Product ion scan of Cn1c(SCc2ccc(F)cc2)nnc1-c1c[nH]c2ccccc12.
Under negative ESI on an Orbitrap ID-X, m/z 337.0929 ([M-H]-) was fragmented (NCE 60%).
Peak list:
mz,int [%]
228.0476,100
227.0397,8
173.0174,2
141.0455,59
127.0424,8
57.9752,48
